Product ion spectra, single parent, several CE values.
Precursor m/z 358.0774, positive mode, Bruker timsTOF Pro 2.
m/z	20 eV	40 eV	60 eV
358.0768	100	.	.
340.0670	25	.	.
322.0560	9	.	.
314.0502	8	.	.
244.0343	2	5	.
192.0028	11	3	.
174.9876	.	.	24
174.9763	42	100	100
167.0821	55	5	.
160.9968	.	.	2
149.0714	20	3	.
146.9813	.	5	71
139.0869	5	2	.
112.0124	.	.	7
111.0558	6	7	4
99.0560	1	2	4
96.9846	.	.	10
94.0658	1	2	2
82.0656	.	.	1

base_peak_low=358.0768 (C15H15ClF2N3O3+); base_peak_high=174.9763 (C7H2ClF2O+)
- Give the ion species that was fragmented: [M+H]+
- Assigned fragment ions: 340.0670 C15H13ClF2N3O2+, 192.0028 C7H5ClF2NO+, 174.9763 C7H2ClF2O+, 149.0714 C8H9N2O+, 146.9813 C6H2ClF2+
- What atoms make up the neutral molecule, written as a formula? C15H14ClF2N3O3
- Proposed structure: Cn1cc(OC2COCC2NC(=O)c2ccc(F)c(Cl)c2F)cn1
